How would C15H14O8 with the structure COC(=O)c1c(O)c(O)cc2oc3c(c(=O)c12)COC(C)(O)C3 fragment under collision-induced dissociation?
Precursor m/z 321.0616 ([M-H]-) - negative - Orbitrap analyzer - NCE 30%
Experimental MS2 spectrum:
m=202.027;h=45, m=217.050;h=100, m=219.029;h=3, m=232.037;h=5, m=244.037;h=6, m=247.060;h=7, m=259.060;h=12, m=261.039;h=16, m=262.047;h=58, m=277.070;h=23, m=321.060;h=27
